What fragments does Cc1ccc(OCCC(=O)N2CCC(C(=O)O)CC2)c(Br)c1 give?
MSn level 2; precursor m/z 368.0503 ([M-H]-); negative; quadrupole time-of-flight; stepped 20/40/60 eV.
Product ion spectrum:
78.9179;43 138.0918;7 182.0817;65 184.9609;100 368.0487;15
CCS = 194.3
